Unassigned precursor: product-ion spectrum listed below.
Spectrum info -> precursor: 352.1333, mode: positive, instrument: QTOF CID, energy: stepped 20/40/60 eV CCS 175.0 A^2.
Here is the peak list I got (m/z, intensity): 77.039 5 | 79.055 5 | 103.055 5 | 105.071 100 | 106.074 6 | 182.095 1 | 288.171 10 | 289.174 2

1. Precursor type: [M+H]+
2. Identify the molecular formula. C16H21N3O4S
3. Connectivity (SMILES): C1(C)CN(S(=O)(=O)Cc2cccc(C)c2)CC(c2nc(C)no2)O1
